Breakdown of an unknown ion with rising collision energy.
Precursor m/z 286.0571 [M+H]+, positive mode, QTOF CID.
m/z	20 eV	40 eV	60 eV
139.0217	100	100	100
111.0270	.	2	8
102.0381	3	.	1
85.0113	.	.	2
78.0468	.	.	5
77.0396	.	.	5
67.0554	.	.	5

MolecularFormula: C12H15NO3S2. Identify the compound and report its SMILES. Cc1cc(C(=O)NC2(C(=O)O)CCSC2)sc1C. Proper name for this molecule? 3-(4,5-dimethylthiophene-2-amido)thiolane-3-carboxylic acid.
